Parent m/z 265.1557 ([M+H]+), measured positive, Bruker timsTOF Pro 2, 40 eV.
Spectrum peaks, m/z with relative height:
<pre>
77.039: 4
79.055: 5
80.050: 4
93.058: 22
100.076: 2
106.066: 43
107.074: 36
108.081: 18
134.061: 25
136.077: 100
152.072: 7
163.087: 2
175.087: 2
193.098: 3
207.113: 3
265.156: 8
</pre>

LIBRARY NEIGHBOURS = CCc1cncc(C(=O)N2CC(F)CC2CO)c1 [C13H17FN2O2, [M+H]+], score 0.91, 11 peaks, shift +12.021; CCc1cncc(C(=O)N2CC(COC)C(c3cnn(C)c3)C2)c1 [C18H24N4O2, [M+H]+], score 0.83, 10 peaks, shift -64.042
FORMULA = C14H20N2O3
FRAGMENTS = 136.077 C8H10NO+; 134.061 C8H8NO+; 108.081 C7H10N+; 107.074 C7H9N+; 106.066 C7H8N+; 93.058 C6H7N+; 80.050 C5H6N+; 79.055 C6H7+
RDBE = 6
SMILES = c1(CC)cncc(C(=O)N2CC(OC)CC2CO)c1
NAME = [(2S,4R)-1-(5-ethylpyridine-3-carbonyl)-4-methoxypyrrolidin-2-yl]methanol
